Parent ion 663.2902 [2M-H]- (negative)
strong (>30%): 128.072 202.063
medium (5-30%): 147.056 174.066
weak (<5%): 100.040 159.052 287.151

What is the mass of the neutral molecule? 332.1485
What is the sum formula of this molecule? C16H20N4O4
Identify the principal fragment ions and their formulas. 287.151 C15H19N4O2-; 202.063 C10H8N3O2-; 174.066 C9H8N3O-; 147.056 C8H7N2O-; 128.072 C6H10NO2-
Which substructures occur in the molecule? carboxylic acid, amide, pyrazole, pyrimidine
In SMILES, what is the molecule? Cc1nc2cc(=O)[nH]n2c(C)c1CC(=O)N(CC(=O)O)C1CCC1
Which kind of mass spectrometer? Bruker timsTOF Pro 2
Collision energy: 60 eV
CCS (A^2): 255.7
